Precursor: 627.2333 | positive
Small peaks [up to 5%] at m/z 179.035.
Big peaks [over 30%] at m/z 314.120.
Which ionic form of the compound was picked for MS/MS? [2M+H]+
Molecular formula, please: C15H17F2NO4
Formula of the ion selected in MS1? C30H35F4N2O8+
Annotate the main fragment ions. 314.120 C15H18F2NO4+
MS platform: Bruker timsTOF Pro 2
Which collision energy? 40 eV
Collision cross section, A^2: 229.3
